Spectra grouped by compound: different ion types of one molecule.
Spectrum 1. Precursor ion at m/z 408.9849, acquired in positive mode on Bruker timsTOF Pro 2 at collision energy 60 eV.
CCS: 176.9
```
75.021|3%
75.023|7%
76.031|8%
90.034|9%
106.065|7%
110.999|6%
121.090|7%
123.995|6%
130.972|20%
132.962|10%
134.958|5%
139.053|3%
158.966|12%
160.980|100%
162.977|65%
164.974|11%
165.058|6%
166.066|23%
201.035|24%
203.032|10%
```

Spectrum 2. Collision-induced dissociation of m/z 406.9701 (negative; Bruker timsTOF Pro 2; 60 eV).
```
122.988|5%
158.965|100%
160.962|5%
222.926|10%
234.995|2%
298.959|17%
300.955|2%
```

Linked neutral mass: 407.9776 from 408.9849 as [M+H]+, 407.9774 from 406.9701 as [M-H]-
State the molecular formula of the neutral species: C14H14Cl2N2O4S2
Fragment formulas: from the [M+H]+ precursor, 123.995 C6H3ClN+, 110.999 C6H4Cl+, 90.034 C6H4N+, 76.031 C6H4+, 75.023 C6H3+
What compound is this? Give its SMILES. N(c1cc(Cl)ccc1Cl)S(=O)(=O)c1cccc(S(=O)(=O)N(C)C)c1
Q: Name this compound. N3-(2,5-dichlorophenyl)-N1,N1-dimethylbenzene-1,3-disulfonamide
